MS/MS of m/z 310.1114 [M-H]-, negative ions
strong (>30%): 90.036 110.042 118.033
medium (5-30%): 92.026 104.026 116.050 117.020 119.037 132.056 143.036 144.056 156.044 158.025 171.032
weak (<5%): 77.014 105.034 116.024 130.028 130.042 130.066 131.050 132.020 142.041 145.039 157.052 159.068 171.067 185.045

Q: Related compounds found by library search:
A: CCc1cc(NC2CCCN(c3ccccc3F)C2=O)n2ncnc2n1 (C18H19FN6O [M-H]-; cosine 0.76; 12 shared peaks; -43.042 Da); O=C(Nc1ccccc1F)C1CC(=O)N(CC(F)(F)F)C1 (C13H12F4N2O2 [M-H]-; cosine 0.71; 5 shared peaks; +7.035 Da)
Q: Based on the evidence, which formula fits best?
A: C16H14FN5O
Q: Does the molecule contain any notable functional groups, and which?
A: lactam, nitrile, benzene ring, aryl fluoride
Q: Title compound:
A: 5-{[1-(2-fluorophenyl)-2-oxopiperidin-3-yl]amino}pyrazine-2-carbonitrile
Q: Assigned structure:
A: N#Cc1cnc(NC2CCCN(c3ccccc3F)C2=O)cn1
Q: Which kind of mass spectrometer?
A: Bruker timsTOF Pro 2
Q: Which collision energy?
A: 60 eV
Q: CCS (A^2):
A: 174.3
